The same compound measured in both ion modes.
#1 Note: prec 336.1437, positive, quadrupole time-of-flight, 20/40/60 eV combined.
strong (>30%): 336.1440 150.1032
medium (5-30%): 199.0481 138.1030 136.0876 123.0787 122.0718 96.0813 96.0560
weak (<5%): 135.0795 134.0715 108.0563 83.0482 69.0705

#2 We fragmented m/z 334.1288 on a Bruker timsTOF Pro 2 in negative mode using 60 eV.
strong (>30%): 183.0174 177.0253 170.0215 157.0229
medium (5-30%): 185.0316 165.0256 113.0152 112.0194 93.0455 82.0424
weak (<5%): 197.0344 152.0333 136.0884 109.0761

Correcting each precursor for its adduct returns 335.1364 from 336.1437 as [M+H]+; 335.1361 from 334.1288 as [M-H]-.
Formula: C16H16F3N5. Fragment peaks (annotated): from the [M-H]- precursor, 185.0316 C8H4F3N2-, 183.0174 C8H2F3N2-, 177.0253 C9H3F2N2-, 170.0215 C8H3F3N-, 112.0194 C8H2N-. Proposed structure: N#Cc1cc(C(F)(F)F)ccc1NCc1nnc2n1CCCCC2. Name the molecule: 2-[({5H,6H,7H,8H,9H-[1,2,4]triazolo[4,3-a]azepin-3-yl}methyl)amino]-5-(trifluoromethyl)benzonitrile.
